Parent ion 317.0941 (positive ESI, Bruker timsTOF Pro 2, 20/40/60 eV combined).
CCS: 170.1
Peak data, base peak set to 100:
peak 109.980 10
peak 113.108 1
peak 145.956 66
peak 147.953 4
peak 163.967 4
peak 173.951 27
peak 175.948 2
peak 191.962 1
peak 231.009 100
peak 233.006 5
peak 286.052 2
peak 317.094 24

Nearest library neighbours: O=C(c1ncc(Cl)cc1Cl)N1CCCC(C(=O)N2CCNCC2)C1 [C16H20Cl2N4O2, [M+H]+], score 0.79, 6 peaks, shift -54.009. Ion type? [M+H]+. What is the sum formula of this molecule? C13H18Cl2N4O. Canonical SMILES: CN(CCN1CCNCC1)C(=O)c1ncc(Cl)cc1Cl. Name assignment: 3,5-dichloro-N-methyl-N-[2-(piperazin-1-yl)ethyl]pyridine-2-carboxamide.
